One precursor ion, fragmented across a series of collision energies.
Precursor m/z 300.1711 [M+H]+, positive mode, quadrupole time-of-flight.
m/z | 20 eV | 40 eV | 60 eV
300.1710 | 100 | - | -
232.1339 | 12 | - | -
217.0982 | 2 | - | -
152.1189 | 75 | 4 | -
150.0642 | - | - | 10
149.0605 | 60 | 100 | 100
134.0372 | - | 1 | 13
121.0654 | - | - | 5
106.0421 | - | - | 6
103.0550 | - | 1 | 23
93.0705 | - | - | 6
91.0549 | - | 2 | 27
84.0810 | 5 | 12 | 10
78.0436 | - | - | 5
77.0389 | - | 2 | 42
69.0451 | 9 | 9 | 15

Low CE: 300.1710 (C17H22N3O2+) most intense. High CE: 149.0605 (C9H9O2+) most intense.
fragments	232.1339 C14H18NO2+, 152.1189 C8H14N3+, 149.0605 C9H9O2+, 103.0550 C8H7+, 91.0549 C7H7+, 84.0810 C5H10N+, 77.0389 C6H5+, 69.0451 C3H5N2+
formula	C17H21N3O2
smiles	CCc1ccc(C(=O)N2CCC(n3ccnc3)CC2)c(O)c1
